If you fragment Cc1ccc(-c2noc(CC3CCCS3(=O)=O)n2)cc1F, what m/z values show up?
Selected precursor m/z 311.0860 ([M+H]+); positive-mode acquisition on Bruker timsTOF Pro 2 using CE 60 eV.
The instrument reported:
81.034:83 / 83.030:35 / 85.011:54 / 86.990:30 = C3H3OS+ / 97.011:999
109.045:184 = C7H6F+ / 115.022:47 / 136.057:27 / 149.051:90 = C8H6FN2+ / 150.059:76
151.067:32 = C8H8FN2+
Collision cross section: 166.5
